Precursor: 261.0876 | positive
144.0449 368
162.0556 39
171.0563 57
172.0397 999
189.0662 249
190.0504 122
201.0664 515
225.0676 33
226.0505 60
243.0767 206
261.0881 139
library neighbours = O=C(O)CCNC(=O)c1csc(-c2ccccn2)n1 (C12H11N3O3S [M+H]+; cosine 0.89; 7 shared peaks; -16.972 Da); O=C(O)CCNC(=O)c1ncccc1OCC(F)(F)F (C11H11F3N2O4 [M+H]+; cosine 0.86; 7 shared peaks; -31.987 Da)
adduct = [M+H]+
formula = C13H12N2O4
precursor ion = C13H13N2O4+
fragments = 243.0767 C13H11N2O3+, 226.0505 C13H8NO3+, 225.0676 C13H9N2O2+, 201.0664 C11H9N2O2+, 189.0662 C10H9N2O2+, 172.0397 C10H6NO2+, 171.0563 C10H7N2O+, 144.0449 C9H6NO+
smiles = O=C(O)CCNC(=O)c1cc2ccccc2c(=O)[nH]1
instrument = Bruker timsTOF Pro 2
collision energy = 20 eV
ccs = 158.1
